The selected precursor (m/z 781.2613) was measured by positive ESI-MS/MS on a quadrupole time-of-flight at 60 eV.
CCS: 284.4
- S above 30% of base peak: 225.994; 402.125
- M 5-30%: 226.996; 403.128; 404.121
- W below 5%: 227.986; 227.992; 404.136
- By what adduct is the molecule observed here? [2M+Na]+
- Neutral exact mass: 379.1354
- Molecular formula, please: C21H21N3O2S
- What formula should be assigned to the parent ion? C42H42N6NaO4S2+
- Inferred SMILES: Cc1cccc(N2CCN(C(=O)c3ccc(-c4cccs4)[nH]c3=O)CC2)c1
